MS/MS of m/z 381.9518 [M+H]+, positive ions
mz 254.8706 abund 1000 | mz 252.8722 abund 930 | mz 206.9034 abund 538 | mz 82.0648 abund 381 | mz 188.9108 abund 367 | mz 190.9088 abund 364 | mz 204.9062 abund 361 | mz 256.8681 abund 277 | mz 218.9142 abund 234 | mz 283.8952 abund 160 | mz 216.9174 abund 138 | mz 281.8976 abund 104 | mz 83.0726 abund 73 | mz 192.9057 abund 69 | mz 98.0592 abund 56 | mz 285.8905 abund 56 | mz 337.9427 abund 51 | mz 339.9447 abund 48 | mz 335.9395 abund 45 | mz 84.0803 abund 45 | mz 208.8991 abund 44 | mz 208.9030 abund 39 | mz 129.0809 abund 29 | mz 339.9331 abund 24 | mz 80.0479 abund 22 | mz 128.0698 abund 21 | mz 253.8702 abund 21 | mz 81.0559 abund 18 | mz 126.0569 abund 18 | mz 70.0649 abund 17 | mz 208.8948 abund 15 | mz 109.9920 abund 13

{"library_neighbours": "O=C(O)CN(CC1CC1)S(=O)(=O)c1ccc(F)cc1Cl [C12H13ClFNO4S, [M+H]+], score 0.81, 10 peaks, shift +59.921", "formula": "C12H13BrClNO4S", "groups": "carboxylic acid; sulfonamide; benzene ring; piperidine; aryl chloride; aryl bromide", "smiles": "O=C(O)C1CCN(S(=O)(=O)c2ccc(Br)cc2Cl)CC1", "instrument": "Bruker timsTOF Pro 2", "collision_energy": "40 eV", "ccs": "168.5"}
